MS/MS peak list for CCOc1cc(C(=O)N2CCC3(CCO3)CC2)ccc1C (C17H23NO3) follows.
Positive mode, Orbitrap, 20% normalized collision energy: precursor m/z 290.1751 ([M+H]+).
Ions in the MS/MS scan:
163.0756	100	C10H11O2+
290.1758	64	C17H24NO3+
110.0966	13	C7H12N+
81.0699	7	C6H9+
260.1651	4	C16H22NO2+
192.1023	2	C11H14NO2+
